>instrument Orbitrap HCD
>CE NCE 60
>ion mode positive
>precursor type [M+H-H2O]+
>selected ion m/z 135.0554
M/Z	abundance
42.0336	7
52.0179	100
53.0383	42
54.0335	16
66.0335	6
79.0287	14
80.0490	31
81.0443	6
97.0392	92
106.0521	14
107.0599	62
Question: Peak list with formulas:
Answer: 107.0599 C6H7N2+; 106.0521 C6H6N2+; 79.0287 C4H3N2+
Question: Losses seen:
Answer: CO (carbon monoxide) to 107.0599
Question: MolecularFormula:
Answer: C7H8N2O2
Question: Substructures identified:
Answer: carboxylic acid
Question: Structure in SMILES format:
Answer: O=C(O)CCc1cnccn1
Question: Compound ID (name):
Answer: 3-(Pyrazin-2-yl)propanoic acid
